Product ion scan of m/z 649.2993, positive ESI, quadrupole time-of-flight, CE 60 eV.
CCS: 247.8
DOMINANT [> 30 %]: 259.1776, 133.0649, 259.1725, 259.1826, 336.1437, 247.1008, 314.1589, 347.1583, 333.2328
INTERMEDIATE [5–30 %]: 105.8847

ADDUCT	[2M+Na]+
FORMULA	C16H19N5O2
FRAGMENTS	336.1437 C16H19N5NaO2+
RDBE	10
SMILES	COc1cc(CNC(=O)c2ccc(N3CCCC3)nn2)ccn1
